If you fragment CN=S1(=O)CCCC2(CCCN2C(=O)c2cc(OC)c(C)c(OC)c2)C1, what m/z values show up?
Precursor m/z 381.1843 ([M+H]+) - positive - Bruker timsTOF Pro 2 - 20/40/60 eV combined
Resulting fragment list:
{"ms2": [[91.0551,9,"C7H7+"],[123.0811,7,"C8H11O+"],[151.0765,10,"C9H11O2+"],[179.0712,71,"C10H11O3+"],[232.1342,10,"C14H18NO2+"],[233.1053,10],[233.1418,18,"C14H19NO2+"],[244.1086,15],[246.1133,6,"C14H16NO3+"],[260.1293,70,"C15H18NO3+"],[274.1445,8,"C16H20NO3+"],[286.1807,5,"C18H24NO2+"],[288.1606,6,"C17H22NO3+"],[302.1762,84,"C18H24NO3+"],[351.1510,7,"C18H25NO4S+"],[381.1856,100,"C19H29N2O4S+"]]}
CCS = 194.2
